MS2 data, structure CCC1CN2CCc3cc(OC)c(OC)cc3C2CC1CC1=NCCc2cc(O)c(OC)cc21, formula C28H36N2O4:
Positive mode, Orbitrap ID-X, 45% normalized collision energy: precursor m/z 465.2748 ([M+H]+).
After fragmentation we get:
LOW (below 5%): [165.0910 [C10H13O2+]	256.1333 [C16H18NO2+]	246.1493 [C15H20NO2+]	244.1330 [C15H18NO2+]]
MID (5-30%): [258.1490 [C16H20NO2+]]
HIGH (above 30% of base peak): [272.1646 [C17H22NO2+]	274.1804 [C17H24NO2+]]
